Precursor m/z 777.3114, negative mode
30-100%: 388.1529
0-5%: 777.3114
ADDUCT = [2M-H]-
NEUTRAL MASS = 389.1587
FORMULA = C19H23N3O6
FRAGMENTS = 388.1529 C19H22N3O6-
INSTRUMENT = Bruker timsTOF Pro 2
COLLISION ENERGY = 20 eV
CCS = 259.5
